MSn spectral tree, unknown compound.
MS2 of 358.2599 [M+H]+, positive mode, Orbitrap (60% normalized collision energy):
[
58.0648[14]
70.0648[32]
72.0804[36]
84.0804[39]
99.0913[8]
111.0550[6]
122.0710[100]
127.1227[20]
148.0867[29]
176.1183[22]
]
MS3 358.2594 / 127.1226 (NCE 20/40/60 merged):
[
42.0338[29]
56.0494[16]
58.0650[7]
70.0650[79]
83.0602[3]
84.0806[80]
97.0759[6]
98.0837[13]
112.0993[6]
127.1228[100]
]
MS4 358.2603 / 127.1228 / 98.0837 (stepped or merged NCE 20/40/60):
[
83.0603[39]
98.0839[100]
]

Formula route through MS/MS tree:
C20H32N5O+, minus C13H17N3O gives C7H15N2+, minus C2H5 gives C5H10N2+
Question: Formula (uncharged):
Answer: C20H31N5O
Question: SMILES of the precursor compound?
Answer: CCN1CCN(CC#CCOC2CCN(c3cncc(C)n3)CC2)CC1
